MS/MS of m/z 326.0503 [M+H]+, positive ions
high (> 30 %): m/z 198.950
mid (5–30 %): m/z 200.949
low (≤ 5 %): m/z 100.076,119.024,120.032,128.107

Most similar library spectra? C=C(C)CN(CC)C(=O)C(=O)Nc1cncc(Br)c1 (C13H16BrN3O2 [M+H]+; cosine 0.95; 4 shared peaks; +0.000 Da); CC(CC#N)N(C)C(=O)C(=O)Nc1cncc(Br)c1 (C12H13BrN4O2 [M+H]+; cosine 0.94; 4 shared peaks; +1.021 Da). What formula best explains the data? C13H16BrN3O2. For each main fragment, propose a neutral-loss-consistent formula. 198.950 C6H4BrN2O+; 120.032 C6H4N2O+; 119.024 C6H3N2O+. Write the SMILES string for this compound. O=C(Nc1cncc(Br)c1)N1CCOCC2(CC2)C1. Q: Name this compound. N-(5-bromopyridin-3-yl)-5-oxa-8-azaspiro[2.6]nonane-8-carboxamide. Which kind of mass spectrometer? Bruker timsTOF Pro 2. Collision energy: 40 eV. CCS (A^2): 171.2.
